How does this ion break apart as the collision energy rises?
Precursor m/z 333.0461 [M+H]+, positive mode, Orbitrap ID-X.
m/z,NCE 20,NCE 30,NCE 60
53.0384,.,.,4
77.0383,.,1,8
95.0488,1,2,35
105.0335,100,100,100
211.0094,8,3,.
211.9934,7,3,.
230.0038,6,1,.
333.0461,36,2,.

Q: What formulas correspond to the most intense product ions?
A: 105.0335 C7H5O+
Q: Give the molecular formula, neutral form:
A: C16H13ClN2O2S
Q: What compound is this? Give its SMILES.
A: O=C(c1ccccc1)N1CC(O)N(c2ccc(Cl)cc2)C1=S
